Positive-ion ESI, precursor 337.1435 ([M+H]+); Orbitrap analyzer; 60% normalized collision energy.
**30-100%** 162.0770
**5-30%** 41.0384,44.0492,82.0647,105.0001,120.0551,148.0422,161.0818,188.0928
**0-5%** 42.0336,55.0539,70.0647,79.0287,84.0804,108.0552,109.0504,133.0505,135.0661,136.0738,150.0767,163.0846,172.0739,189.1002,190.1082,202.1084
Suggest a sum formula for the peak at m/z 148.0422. C5H10NO2S+. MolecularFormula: C14H20N6O2S. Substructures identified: aniline nitrogen; sulfonamide; pyrimidine. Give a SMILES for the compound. Cc1cc(N2CC(CN(C)S(=O)(=O)C3CC3)C2)n2ncnc2n1. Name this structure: N-methyl-N-[(1-{5-methyl-[1,2,4]triazolo[1,5-a]pyrimidin-7-yl}azetidin-3-yl)methyl]cyclopropanesulfonamide.
